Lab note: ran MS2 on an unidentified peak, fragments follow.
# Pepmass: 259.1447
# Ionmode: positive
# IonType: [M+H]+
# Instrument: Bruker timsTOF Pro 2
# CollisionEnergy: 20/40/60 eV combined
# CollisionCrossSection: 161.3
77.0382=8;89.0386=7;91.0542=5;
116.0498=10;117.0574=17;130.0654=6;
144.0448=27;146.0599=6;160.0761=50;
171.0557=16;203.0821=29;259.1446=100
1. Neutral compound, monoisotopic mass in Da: 258.1368
2. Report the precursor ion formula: C15H19N2O2+
3. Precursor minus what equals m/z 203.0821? C4H8
4. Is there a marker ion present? 77.0382 = phenyl
5. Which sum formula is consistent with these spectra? C15H18N2O2
6. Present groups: amide, benzene ring, pyridine
7. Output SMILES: CCC(C)NC(=O)c1cc(=O)c2ccccc2n1C
